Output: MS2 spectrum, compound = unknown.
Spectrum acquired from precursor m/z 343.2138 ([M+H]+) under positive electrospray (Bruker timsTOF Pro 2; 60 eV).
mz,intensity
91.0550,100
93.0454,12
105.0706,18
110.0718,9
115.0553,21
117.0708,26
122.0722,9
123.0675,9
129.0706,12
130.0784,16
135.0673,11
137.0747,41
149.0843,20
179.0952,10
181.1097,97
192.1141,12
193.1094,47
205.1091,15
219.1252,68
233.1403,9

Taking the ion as [M+H]+, the neutral mass is 343.2138 - 1.0073 = 342.2065 Da.
Considering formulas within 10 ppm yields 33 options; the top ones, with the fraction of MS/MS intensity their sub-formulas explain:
C19H26N4O2 +2.8 ppm, 93%
C12H23FN10O +7.3 ppm, 93%
C17H25F3N4 +9.9 ppm, 87%
Candidate C19H26N4O2 preferred (+2.8 ppm, RDBE 9); candidates such as C12H23FN10O achieve the same coverage only with more heteroatom kinds.
Product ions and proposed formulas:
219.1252 C11H15N4O+, loss of C8H12O
193.1094 C9H13N4O+, loss of C10H14O
181.1097 C8H13N4O+, loss of C11H14O
149.0843 C7H9N4+, loss of C12H18O2
130.0784 C10H10+, loss of C9H17N4O2
117.0708 C9H9+, loss of C10H18N4O2
115.0553 C9H7+, loss of C10H20N4O2
105.0706 C8H9+, loss of C11H18N4O2
91.0550 C7H7+, loss of C12H20N4O2; benzyl/tropylium
Structural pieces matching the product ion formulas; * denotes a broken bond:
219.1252 *C(*)(C)CNc1cc(N2CCOCC2)ncn1
193.1094 *CNc1cc(N2CCOCC2)ncn1
181.1097 *Nc1cc(N2CCOCC2)ncn1
117.0708 *C(*)(C)Cc1ccccc1
The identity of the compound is CC(CO)(CNc1cc(N2CCOCC2)ncn1)Cc1ccccc1, formula C19H26N4O2.
